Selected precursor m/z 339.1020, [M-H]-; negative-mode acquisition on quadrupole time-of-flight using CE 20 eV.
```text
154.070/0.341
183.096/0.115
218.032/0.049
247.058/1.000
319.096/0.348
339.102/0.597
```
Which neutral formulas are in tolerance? C13H22F2N2O2S2 (+0.6 ppm), C13H22FO7P (+1.6 ppm), C12H18F6O4 (-4.9 ppm), C15H20F4O2S (-8.0 ppm); 87 CHNOPSFCl formulas within 10 ppm
Neutral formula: C13H22F2N2O2S2
What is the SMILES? CC(F)(F)CCS(=O)(=O)NCCc1nc(C(C)(C)C)cs1
